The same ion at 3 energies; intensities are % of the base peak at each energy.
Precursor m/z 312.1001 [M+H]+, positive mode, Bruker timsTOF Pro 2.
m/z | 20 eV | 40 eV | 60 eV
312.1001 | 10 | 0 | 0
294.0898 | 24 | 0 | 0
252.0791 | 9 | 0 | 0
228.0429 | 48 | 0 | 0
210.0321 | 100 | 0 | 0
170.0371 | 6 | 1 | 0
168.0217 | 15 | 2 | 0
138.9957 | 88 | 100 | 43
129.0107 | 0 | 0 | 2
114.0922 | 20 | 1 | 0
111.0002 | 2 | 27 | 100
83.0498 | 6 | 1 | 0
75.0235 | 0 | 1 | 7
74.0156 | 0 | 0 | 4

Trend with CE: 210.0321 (C10H9ClNO2+) dominant early, 111.0002 (C6H4Cl+) dominant late.
fragments	294.0898 C15H17ClNO3+; 228.0429 C10H11ClNO3+; 210.0321 C10H9ClNO2+; 168.0217 C8H7ClNO+; 138.9957 C7H4ClO+; 114.0922 C6H12NO+; 111.0002 C6H4Cl+
formula	C15H18ClNO4
smiles	O=C(O)CCN(C(=O)c1cccc(Cl)c1)C1CCOCC1
name	3-[1-(3-chlorophenyl)-N-(oxan-4-yl)formamido]propanoic acid
